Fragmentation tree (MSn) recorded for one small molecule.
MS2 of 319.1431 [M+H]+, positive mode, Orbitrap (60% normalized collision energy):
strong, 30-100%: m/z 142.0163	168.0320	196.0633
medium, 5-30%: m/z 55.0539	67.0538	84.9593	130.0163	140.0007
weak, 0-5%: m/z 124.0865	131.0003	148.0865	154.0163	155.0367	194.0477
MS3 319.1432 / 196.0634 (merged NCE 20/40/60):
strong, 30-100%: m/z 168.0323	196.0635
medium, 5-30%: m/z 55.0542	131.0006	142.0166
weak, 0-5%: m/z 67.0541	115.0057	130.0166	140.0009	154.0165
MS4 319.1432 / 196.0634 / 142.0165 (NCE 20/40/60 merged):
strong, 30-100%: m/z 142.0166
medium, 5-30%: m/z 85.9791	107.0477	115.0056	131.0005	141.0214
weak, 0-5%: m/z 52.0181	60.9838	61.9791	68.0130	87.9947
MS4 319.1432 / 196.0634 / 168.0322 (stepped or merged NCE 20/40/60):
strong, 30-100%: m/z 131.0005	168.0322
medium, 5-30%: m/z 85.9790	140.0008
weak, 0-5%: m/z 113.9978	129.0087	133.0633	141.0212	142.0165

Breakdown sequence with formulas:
C15H20ClN6+, minus C6H9N3 gives C9H11ClN3+, minus C4H6 gives C5H5ClN3+
C15H20ClN6+, minus C6H9N3 gives C9H11ClN3+, minus C2H4 gives C7H7ClN3+
Formula: C15H19ClN6
Smiles: c1nc(N(C)C2CCCN(c3ncc(Cl)cn3)C2)ncc1C
